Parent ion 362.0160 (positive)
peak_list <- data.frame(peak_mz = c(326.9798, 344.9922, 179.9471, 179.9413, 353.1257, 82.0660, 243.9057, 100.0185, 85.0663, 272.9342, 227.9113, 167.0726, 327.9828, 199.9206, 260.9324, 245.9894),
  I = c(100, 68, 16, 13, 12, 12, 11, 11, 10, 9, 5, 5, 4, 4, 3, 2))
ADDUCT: [M+NH4]+
FORMULA: C12H13BrN2O3S
FRAGMENTS: 344.9922 C12H14BrN2O3S+, 326.9798 C12H12BrN2O2S+, 82.0660 C5H8N+
SMILES: N#Cc1c(Br)cccc1S(=O)(=O)N1CCCC1CO
INSTRUMENT: Bruker timsTOF Pro 2
COLLISION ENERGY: stepped 20/40/60 eV
CCS: 169.0
